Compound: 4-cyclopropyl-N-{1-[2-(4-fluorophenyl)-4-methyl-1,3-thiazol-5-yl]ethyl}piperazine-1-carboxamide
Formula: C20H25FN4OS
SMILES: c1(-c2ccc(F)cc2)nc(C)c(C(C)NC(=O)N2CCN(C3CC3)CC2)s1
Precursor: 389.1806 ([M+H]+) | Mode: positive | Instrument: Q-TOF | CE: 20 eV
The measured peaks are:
mass: 127.124 | h: 100 / mass: 220.060 | h: 84 / mass: 194.044 | h: 65 / mass: 196.145 | h: 63 / mass: 153.103 | h: 36 / mass: 389.182 | h: 29 / mass: 263.066 | h: 22
CCS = 203.3
